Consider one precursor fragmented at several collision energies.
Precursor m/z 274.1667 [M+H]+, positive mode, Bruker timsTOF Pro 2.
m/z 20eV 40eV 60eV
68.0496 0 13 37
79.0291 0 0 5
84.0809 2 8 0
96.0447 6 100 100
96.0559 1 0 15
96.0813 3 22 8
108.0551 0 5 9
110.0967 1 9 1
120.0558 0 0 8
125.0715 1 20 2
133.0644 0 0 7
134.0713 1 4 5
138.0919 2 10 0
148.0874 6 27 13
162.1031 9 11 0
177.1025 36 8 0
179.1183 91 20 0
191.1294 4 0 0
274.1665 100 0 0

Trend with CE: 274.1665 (C14H20N5O+) dominant early, 96.0447 (C5H6NO+) dominant late.
- Which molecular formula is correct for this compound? C14H19N5O
- Compound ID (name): N-{1-[(3-methyl-1,2-oxazol-5-yl)methyl]piperidin-4-yl}pyridazin-3-amine
- Give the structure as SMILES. Cc1cc(CN2CCC(Nc3cccnn3)CC2)on1
